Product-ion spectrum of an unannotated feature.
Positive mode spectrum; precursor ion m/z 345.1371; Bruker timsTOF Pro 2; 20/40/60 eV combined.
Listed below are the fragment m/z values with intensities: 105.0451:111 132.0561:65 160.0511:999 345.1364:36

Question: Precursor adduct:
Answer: [M+H]+
Question: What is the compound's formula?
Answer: C17H17FN4O3
Question: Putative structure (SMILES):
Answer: Cc1nn2cccnc2c1C(=O)NCC(O)COc1cccc(F)c1
